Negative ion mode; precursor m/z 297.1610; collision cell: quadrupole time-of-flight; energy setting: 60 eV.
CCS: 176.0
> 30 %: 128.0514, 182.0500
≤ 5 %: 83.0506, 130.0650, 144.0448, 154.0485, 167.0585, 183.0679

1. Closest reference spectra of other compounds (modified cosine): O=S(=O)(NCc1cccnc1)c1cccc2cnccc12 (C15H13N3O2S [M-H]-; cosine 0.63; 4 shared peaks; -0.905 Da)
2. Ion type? [M-H]-
3. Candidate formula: C18H22N2O2
4. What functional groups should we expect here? amide, alcohol, benzene ring, pyridine
5. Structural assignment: O=C(NCC1(O)CCCCCC1)c1cccc2ncccc12
